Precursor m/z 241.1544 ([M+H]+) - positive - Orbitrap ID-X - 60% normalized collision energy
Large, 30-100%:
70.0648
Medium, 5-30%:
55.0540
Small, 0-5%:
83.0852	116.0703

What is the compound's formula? C12H20N2O3. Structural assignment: O=C(O)C1CCCN1C(=O)NC1CCCCC1.
